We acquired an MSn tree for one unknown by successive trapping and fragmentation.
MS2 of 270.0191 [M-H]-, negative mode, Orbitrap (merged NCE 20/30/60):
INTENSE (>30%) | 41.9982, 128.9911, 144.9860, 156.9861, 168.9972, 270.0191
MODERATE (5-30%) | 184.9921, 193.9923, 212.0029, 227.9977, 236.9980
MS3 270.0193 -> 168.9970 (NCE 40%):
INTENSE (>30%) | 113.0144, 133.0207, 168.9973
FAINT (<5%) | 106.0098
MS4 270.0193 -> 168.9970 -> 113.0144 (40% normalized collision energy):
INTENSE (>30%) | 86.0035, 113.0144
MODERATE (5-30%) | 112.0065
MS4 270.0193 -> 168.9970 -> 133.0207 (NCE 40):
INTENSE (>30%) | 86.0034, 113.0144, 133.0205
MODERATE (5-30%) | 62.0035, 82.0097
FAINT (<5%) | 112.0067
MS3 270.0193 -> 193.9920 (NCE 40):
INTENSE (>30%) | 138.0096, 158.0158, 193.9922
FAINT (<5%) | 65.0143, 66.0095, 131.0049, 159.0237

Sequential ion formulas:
C9H6ClFN5O2- -(C2H3N3O2)-> C7H3ClFN2- -(ClFH2)-> C7HN2-
C9H6ClFN5O2- -(C2H3N3O2)-> C7H3ClFN2- -(ClH)-> C7H2FN2-
C9H6ClFN5O2- -(CH4N2O2)-> C8H2ClFN3-
Q: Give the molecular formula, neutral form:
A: C9H7ClFN5O2
Q: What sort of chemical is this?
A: Benzene and substituted derivatives / Halobenzenes
Q: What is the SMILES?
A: Fc1ccc(N=C(NO)c2nonc2N)cc1Cl
